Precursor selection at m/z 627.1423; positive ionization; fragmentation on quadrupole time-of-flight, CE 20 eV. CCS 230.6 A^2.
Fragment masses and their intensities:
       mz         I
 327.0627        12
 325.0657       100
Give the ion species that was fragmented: [2M+Na]+. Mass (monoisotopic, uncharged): 302.0759. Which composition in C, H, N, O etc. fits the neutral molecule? C12H18N2O3S2.
